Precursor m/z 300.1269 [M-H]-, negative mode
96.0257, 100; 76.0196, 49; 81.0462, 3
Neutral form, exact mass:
301.1339
Molecular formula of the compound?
C15H16FN5O
Write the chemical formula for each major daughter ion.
96.0257 C5H3FN-; 76.0196 C5H2N-
Substructures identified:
amide; pyridine; aryl fluoride
What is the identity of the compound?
N-[(4,5-dicyclopropyl-4H-1,2,4-triazol-3-yl)methyl]-3-fluoropyridine-4-carboxamide
Please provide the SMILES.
O=C(NCc1nnc(C2CC2)n1C1CC1)c1ccncc1F
Instrument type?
Bruker timsTOF Pro 2
Energy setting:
60 eV
Collision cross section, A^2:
172.5
